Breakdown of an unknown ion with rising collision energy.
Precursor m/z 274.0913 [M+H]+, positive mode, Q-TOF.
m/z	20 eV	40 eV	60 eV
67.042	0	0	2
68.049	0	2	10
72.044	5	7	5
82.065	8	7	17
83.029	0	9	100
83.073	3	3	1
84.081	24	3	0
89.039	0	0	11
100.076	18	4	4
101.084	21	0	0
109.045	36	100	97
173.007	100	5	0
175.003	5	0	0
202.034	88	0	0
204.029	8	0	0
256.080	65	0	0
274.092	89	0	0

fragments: 256.080 C12H15FNO2S+; 202.034 C8H9FNO2S+; 173.007 C7H6FO2S+; 109.045 C7H6F+; 101.084 C5H11NO+; 100.076 C5H10NO+; 89.039 C7H5+; 84.081 C5H10N+
formula: C12H16FNO3S
smiles: O=S(=O)(c1ccc(F)cc1C)N1CCC(O)CC1
